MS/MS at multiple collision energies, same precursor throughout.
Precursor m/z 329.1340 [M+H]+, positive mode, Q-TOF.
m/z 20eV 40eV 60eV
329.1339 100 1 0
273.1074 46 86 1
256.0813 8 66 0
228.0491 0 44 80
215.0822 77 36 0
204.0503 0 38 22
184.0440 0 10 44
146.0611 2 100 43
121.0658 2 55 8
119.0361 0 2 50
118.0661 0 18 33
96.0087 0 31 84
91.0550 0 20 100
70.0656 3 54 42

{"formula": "C13H15F3N6O", "smiles": "CCC(=O)N1CCC(Nc2nc(C(F)(F)F)nc3[nH]cnc23)C1"}
